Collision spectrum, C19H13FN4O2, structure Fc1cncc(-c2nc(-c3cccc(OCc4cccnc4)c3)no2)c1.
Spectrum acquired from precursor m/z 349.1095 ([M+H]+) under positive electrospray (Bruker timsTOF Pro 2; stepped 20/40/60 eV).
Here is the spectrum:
- over 30%: 93.0575, 349.1101 [C19H14FN4O2+]
- 5 to 30%: 92.0495 [C6H6N+], 96.0245 [C5H3FN+], 124.0198
- up to 5%: 67.0417
